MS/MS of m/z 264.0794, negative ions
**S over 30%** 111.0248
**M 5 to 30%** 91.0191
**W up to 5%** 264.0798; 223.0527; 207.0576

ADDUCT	[M-H]-
NEUTRAL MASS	265.0863
FORMULA	C12H12FN3O3
FRAGMENTS	111.0248 C6H4FO-; 91.0191 C6H3O-
SMILES	Fc1ccc(OC(C)C(=O)Nc2nonc2C)cc1
INSTRUMENT	Bruker timsTOF Pro 2
COLLISION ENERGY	20/40/60 eV combined
CCS	156.4
